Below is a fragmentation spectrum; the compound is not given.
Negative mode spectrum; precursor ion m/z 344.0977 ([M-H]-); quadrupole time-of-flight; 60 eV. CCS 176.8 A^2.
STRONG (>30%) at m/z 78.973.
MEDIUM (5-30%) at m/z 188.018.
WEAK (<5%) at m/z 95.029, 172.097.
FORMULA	C15H20FNO5S
SMILES	O=C(O)C(CNS(=O)(=O)Cc1cccc(F)c1)C1CCOCC1
